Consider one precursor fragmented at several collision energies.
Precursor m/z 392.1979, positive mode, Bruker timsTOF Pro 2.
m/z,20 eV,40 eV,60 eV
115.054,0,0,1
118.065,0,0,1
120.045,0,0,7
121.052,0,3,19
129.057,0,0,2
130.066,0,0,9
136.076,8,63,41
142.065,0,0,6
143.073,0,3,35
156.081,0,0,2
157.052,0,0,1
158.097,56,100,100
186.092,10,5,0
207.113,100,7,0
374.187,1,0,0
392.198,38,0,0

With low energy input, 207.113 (C11H15N2O2+) is the prominent product ion; with high energy input, 158.097 (C11H12N+) is.
Question: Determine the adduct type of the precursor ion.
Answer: [M+H]+
Question: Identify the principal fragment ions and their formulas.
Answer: 207.113 C11H15N2O2+, 158.097 C11H12N+, 143.073 C10H9N+, 136.076 C8H10NO+, 121.052 C7H7NO+
Question: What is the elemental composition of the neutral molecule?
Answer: C23H25N3O3
Question: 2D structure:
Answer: CCc1cccc2c(CC(=O)NC3CCN(c4ccccc4OC)C3=O)c[nH]c12
